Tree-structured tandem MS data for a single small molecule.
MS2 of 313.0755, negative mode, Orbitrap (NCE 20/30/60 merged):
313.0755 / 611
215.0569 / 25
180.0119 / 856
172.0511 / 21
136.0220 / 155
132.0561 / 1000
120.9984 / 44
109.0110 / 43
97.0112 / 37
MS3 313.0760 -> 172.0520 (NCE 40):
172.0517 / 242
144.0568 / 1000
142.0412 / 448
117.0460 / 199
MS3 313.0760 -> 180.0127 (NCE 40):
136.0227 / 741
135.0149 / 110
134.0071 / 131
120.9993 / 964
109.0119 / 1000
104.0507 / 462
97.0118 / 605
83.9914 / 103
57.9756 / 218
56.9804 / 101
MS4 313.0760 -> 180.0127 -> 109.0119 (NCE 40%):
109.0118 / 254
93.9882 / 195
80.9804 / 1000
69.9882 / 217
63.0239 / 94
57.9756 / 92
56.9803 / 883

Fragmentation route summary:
C15H13N4O2S- -(C6H7NOS)-> C9H6N3O-
C15H13N4O2S- -(C7H7N3)-> C8H6NO2S- -(C2HNO2)-> C6H5S-
- Adduct: [M-H]-
- Best-fit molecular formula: C15H14N4O2S
- Molecular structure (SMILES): Cc1ccsc1C(=O)NCC(=O)Nc1nc2ccccc2[nH]1
- Any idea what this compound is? N-(1H-1,3-BENZODIAZOL-2-YL)-2-[(3-METHYLTHIOPHEN-2-YL)FORMAMIDO]ACETAMIDE
